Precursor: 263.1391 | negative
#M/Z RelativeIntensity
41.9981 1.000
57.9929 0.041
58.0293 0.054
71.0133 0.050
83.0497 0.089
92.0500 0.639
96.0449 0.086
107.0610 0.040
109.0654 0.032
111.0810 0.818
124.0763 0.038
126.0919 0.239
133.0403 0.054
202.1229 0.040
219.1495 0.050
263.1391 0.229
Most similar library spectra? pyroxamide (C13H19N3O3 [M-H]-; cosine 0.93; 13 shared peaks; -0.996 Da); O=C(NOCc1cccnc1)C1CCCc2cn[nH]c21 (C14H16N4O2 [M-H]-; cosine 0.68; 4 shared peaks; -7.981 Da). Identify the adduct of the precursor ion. [M-H]-. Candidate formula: C14H20N2O3. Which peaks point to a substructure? 41.9981 = cyanate. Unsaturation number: 6. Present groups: amide; benzene ring. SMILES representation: O=C(CCCCCCC(=O)Nc1ccccc1)NO. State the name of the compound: Vorinostat. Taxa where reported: Humicola fuscoatra. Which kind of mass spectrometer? Orbitrap ID-X. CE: 30% (normalized).
